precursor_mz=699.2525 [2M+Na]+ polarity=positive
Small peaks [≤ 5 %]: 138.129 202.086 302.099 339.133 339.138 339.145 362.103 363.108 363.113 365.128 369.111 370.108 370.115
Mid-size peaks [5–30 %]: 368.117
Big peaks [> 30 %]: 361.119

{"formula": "C16H22N2O4S", "fragments": "361.119 C16H22N2NaO4S+, 138.129 C9H16N+", "name": "methyl 5-{2-azaspiro[4.5]decane-2-sulfonyl}pyridine-2-carboxylate", "smiles": "C12(CCCCC1)CCN(S(=O)(=O)c1ccc(C(=O)OC)nc1)C2", "instrument": "Bruker timsTOF Pro 2", "collision_energy": "60 eV", "ccs": "265.2"}
